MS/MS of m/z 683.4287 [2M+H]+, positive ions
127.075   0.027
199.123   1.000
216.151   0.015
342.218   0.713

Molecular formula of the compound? C20H27N3O2. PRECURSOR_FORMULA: C40H55N6O4+. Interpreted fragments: 342.218 C20H28N3O2+, 199.123 C13H15N2+. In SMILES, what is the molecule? Cc1cc(C)n(-c2ccc(C(C)NC(=O)CCC3CCCO3)cc2)n1. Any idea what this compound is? N-{1-[4-(3,5-dimethyl-1H-pyrazol-1-yl)phenyl]ethyl}-3-(oxolan-2-yl)propanamide. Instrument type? Bruker timsTOF Pro 2. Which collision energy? 20/40/60 eV combined. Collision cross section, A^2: 260.6.
